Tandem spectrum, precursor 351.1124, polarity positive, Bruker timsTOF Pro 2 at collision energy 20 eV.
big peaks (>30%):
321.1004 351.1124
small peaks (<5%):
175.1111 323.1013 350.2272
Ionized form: [M+Na]+. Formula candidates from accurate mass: C18H17FN2O3 (+2.6 ppm), C17H22ClFO3 (-3.0 ppm), C16H14F2N6 (-4.9 ppm); 61 CHNOPSFCl formulas within 10 ppm. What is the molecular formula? C18H17FN2O3. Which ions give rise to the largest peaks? 321.1004 C17H15FN2NaO2+. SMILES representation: O=C(NCc1cc(F)cc2c1OCOC2)N1Cc2ccccc2C1. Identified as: N-[(6-fluoro-2,4-dihydro-1,3-benzodioxin-8-yl)methyl]-2,3-dihydro-1H-isoindole-2-carboxamide.
